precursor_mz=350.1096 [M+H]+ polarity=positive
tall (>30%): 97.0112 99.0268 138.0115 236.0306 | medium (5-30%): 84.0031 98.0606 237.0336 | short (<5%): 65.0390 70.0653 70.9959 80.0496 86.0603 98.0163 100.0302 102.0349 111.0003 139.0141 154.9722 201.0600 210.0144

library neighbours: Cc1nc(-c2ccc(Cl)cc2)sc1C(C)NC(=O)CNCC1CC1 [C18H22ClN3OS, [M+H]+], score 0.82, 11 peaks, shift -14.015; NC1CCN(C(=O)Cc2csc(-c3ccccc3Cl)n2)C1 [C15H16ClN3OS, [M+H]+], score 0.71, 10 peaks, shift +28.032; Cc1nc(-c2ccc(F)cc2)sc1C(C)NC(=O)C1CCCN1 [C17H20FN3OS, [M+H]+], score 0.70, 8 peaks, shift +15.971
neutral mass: 349.1016
formula: C17H20ClN3OS
fragments: 236.0306 C12H11ClNS+, 98.0606 C5H8NO+, 65.0390 C5H5+
smiles: C1CC(C(=O)NC(C)c2sc(-c3ccc(Cl)cc3)nc2C)CN1
instrument: Bruker timsTOF Pro 2
collision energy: 60 eV
ccs: 196.2
